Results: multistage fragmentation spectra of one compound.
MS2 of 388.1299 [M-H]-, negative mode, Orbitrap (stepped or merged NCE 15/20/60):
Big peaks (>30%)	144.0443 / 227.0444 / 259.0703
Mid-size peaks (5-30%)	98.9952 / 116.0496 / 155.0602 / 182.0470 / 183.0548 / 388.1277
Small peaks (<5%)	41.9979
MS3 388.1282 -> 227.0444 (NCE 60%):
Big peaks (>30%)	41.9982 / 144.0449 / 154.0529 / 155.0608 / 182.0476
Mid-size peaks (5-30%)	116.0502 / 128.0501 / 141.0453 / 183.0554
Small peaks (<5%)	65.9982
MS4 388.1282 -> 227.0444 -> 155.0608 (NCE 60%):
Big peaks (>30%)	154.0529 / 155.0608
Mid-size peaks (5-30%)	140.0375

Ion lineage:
C22H18N3O4- -(C10H11NO)-> C12H7N2O3- -(C2O3)-> C10H7N2-
Formula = C22H19N3O4
Class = Organic acids and derivatives / Carboxylic acids and derivatives
Smiles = COC(=O)C(Cc1c[nH]c2ccccc12)NC(=O)c1cc(=O)[nH]c2ccccc12
